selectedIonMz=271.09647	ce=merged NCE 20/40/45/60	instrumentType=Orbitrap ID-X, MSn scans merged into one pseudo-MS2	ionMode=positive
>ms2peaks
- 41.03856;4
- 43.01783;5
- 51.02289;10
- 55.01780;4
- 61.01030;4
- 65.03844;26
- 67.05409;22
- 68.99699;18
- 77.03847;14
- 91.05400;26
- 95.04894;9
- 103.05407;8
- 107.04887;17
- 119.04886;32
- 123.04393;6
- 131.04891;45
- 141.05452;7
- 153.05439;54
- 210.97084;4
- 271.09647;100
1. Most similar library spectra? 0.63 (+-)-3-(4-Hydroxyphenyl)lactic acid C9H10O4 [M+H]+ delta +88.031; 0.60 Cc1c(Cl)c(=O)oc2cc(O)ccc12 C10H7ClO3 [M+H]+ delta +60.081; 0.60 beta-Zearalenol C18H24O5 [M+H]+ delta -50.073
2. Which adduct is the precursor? [M+H-H2O]+
3. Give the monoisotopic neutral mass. 288.0998
4. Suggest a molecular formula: C16H16O5
5. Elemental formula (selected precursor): C16H15O4+
6. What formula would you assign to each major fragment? 153.05439 C8H9O3+; 131.04891 C9H7O+; 119.04886 C8H7O+; 107.04887 C7H7O+; 91.05400 C7H7+; 77.03847 C6H5+; 67.05409 C5H7+; 65.03844 C5H5+
7. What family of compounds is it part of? Phenylpropanoids and polyketides / Linear 1,3-diarylpropanoids
8. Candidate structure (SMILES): c1(O)ccc(C(=O)CCc2c(O)cc(O)cc2OC)cc1
9. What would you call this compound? Loureirin D
10. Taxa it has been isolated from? Dracaena cochinchinensis
